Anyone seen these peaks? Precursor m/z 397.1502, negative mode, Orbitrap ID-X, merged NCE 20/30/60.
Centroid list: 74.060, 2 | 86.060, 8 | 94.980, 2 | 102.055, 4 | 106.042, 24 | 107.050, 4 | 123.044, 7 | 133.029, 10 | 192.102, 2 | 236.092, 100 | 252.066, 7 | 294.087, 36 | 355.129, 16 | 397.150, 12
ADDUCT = [M-H]-
CANDIDATE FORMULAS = C20H25ClF2N2O2 (+0.5 ppm), C20H22N4O5 (-3.9 ppm), C26H20F2N2 (-5.0 ppm); 65 CHNOPSFCl formulas within 5 ppm
FORMULA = C20H22N4O5
CLASS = Phenylpropanoids and polyketides > Depsides and depsidones
NAME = Camostat Mesilate
SMILES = CN(C)C(=O)COC(=O)Cc1ccc(OC(=O)c2ccc(N=C(N)N)cc2)cc1
